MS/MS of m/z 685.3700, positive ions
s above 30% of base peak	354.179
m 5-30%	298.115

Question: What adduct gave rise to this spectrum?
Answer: [2M+Na]+
Question: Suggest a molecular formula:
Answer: C18H25N3O3
Question: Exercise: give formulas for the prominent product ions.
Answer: 354.179 C18H25N3NaO3+
Question: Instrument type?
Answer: Bruker timsTOF Pro 2
Question: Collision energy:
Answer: 60 eV
Question: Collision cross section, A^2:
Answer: 268.0
